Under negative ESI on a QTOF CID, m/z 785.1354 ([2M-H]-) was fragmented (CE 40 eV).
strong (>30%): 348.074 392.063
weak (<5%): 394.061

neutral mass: 393.0716
formula: C15H20FNO6S2
smiles: CS(=O)(=O)CC1CCC(NS(=O)(=O)c2ccc(C(=O)O)cc2F)CC1
name: 3-fluoro-4-{[4-(methanesulfonylmethyl)cyclohexyl]sulfamoyl}benzoic acid
